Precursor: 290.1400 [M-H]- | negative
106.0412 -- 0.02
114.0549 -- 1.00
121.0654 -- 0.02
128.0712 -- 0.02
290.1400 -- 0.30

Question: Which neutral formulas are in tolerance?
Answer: C16H21NO4 (+0.7 ppm), C14H23F2NOS (+1.5 ppm), C9H18FN7O3 (+6.0 ppm); 17 CHNOPSFCl formulas within 10 ppm
Question: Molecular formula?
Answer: C16H21NO4
Question: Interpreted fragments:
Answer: 114.0549 C5H8NO2-
Question: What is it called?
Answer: 1-[4-(4-methoxyphenyl)butanoyl]pyrrolidine-2-carboxylic acid
Question: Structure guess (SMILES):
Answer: COc1ccc(CCCC(=O)N2CCCC2C(=O)O)cc1
Question: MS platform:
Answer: Bruker timsTOF Pro 2
Question: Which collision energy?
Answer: stepped 20/40/60 eV
Question: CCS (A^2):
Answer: 181.2
